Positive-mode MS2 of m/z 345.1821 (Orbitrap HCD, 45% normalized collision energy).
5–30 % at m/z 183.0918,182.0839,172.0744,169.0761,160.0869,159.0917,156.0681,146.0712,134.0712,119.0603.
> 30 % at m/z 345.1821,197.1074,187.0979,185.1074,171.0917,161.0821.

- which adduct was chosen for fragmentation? [M+H]+
- Formula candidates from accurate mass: C20H20N6 (-0.4 ppm), C13H30Cl2N4O2 (+0.7 ppm), C18H29ClO4 (-1.8 ppm), C10H29N6O3PS (-3.3 ppm); 27 CHNOPSFCl formulas within 5 ppm
- So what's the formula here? C20H20N6
- Major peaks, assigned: 187.0979 C10H11N4+, 185.1074 C12H13N2+, 161.0821 C8H9N4+
- What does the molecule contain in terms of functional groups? benzene ring; imidazole; pyrazole; pyrimidine
- Structure, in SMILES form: Cc1cc(N2CC(n3c(C4CC4)nc4ccccc43)C2)n2nccc2n1
